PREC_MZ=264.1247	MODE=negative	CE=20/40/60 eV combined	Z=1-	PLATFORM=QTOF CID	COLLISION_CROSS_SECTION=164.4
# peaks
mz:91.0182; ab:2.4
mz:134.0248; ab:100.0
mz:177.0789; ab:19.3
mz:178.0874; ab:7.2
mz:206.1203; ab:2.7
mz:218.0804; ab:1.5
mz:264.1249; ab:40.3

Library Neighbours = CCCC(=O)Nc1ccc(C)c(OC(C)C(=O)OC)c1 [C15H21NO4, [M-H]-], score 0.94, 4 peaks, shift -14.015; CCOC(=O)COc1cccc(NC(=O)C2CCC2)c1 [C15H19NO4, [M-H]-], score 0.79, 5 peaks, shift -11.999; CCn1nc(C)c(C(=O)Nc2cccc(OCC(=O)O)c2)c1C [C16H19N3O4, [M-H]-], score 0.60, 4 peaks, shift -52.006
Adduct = [M-H]-
Formula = C14H19NO4
Fragments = 178.0874 C10H12NO2-; 177.0789 C10H11NO2-; 134.0248 C7H4NO2-
Groups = ester, amide, benzene ring
Name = ethyl 2-[3-(2-methylpropanamido)phenoxy]acetate
Smiles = CC(C)C(=O)Nc1cccc(OCC(=O)OCC)c1
